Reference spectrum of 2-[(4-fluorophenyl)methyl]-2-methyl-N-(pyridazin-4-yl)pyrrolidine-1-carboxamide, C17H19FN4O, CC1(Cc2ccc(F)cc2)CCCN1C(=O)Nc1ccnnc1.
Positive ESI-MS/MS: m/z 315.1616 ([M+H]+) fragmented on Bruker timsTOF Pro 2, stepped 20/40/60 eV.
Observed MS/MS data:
83.029	5
84.081	21 "C5H10N+"
96.056	16 "C4H6N3+"
103.055	6 "C8H7+"
109.045	100 "C7H6F+"
115.054	4 "C9H7+"
122.036	20 "C5H4N3O+"
123.029	4
123.061	11 "C8H8F+"
135.061	16 "C9H8F+"
149.076	7 "C10H10F+"
164.088	4 "C10H11FN+"
178.103	11 "C11H13FN+"
194.135	27 "C12H17FN+"
220.114	89 "C13H15FNO+"
315.162	45 "C17H20FN4O+"
Collision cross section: 169.7
